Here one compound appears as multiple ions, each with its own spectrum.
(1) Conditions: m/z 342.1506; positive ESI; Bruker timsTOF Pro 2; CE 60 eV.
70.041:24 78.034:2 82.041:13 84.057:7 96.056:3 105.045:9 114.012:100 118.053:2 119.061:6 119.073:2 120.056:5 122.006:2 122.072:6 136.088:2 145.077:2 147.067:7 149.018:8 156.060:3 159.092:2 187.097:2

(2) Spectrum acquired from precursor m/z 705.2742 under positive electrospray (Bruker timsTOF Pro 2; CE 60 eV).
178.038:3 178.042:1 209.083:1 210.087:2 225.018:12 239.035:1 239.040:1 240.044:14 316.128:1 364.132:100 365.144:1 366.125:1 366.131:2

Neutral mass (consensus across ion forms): 341.1433 from 342.1506 as [M+H]+; 341.1425 from 705.2742 as [2M+Na]+
1. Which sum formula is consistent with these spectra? C16H19N7S
2. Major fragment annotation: from the [M+H]+ precursor, 147.067 C7H7N4+; 114.012 C3H4N3S+; 105.045 C6H5N2+; 82.041 C3H4N3+; 70.041 C2H4N3+
3. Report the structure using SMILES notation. C=CCn1c(SCc2ncnn2CCC)nnc1-c1cccnc1
